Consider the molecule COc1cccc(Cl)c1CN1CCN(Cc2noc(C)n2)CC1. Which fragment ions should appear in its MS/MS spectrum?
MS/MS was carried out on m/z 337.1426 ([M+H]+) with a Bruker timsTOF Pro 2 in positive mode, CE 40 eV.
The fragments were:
89.039,5% = C7H5+ / 91.055,10% = C7H7+ / 97.077,5% = C5H9N2+ / 99.001,3% = C5H4Cl+ / 125.016,100% = C7H6Cl+ / 127.032,25% = C7H8Cl+ / 153.022,3% / 155.027,99% = C8H8ClO+ / 253.111,2% = C13H18ClN2O+.
Ion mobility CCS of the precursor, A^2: 177.8
